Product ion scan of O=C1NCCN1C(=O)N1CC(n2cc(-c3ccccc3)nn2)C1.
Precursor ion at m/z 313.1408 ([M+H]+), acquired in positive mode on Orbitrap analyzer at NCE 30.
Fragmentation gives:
strong (>30%): 56.0494
medium (5-30%): 70.0286 83.0364 131.0451 156.0807 168.0769 199.0868
weak (<5%): 82.0286 87.0551 116.0494 132.0444 227.0930
